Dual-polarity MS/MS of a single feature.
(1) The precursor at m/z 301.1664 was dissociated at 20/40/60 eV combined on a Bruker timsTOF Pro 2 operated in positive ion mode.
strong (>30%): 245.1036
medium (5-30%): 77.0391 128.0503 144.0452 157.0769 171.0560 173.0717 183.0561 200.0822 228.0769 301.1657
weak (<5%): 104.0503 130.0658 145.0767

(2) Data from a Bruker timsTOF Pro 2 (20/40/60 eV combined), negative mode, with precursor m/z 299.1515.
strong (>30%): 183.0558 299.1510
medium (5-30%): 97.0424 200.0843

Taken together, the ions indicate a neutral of 300.1591 from 301.1664 as [M+H]+, 300.1588 from 299.1515 as [M-H]-.
FORMULA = C16H20N4O2
FRAGMENTS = from the [M-H]- precursor, 200.0843 C11H10N3O-, 183.0558 C11H7N2O-
SMILES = CC(C)(C)NC(=O)Cn1cc(C(N)=O)c(-c2ccccc2)n1
